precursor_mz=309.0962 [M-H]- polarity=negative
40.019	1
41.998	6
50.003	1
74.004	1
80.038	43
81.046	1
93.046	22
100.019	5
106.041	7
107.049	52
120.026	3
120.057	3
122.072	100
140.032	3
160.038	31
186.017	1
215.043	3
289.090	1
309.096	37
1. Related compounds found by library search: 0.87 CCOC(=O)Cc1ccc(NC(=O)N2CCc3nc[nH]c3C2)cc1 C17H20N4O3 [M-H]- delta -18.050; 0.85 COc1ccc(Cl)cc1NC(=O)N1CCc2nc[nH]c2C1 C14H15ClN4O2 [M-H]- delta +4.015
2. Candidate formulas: C17H12F2N4 (+1.5 ppm), C10H20FN4O2PS (+2.0 ppm), C14H13F3N4O (-2.2 ppm), C9H16F2N6O2S (+3.6 ppm); 22 CHNOPSFCl formulas within 5 ppm
3. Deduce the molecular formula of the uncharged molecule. C14H13F3N4O
4. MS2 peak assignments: 160.038 C7H5F3N-, 122.072 C6H8N3-, 107.049 C5H5N3-, 93.046 C5H5N2-, 80.038 C4H4N2-
5. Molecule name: N-[2-(TRIFLUOROMETHYL)PHENYL]-1H,4H,5H,6H,7H-IMIDAZO[4,5-C]PYRIDINE-5-CARBOXAMIDE
6. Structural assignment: O=C(Nc1ccccc1C(F)(F)F)N1CCc2nc[nH]c2C1
7. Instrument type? Orbitrap ID-X, MSn scans merged into one pseudo-MS2
8. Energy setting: NCE 20/30/40/60 merged
